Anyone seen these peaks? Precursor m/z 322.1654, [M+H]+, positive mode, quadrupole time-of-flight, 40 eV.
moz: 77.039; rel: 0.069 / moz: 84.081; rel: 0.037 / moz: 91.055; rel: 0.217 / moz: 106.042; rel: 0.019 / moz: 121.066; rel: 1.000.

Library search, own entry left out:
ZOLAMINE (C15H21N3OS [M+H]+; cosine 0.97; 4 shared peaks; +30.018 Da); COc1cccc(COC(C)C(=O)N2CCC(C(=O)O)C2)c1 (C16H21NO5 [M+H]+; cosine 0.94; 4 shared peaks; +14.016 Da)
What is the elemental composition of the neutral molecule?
C17H23NO5
In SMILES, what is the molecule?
COc1cccc(COC(C)C(=O)N2CCCCC2C(=O)O)c1
Identified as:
(2R)-1-{2-[(3-methoxyphenyl)methoxy]propanoyl}piperidine-2-carboxylic acid
